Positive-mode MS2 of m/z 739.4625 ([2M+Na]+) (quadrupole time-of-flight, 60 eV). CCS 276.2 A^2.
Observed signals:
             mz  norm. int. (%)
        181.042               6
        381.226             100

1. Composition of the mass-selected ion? C40H60N8NaO4+
2. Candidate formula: C20H30N4O2
3. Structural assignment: COC1CC(c2nc(C3CC3)n[nH]2)N(C(=O)C=C2CCC(C)(C)CC2)C1
